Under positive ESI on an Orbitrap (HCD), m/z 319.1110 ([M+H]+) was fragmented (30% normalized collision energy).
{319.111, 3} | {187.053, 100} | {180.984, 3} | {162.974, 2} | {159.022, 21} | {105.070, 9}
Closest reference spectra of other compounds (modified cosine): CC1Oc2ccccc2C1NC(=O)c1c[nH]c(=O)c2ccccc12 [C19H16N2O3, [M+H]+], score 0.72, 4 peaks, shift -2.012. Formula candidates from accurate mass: C16H18N2O3S (-0.3 ppm), C19H14F4 (+1.8 ppm), C17H11FN6 (+2.5 ppm), C10H19N6O2PS (+3.0 ppm); 33 CHNOPSFCl formulas within 5 ppm. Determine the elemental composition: C16H18N2O3S. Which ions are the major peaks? 187.053 C7H11N2O2S+, 159.022 C5H7N2O2S+, 105.070 C8H9+. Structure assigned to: ethyl 4-methyl-2-[(3-phenylpropanoyl)amino]-1,3-thiazole-5-carboxylate. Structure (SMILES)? CCOC(=O)c1sc(NC(=O)CCc2ccccc2)nc1C.
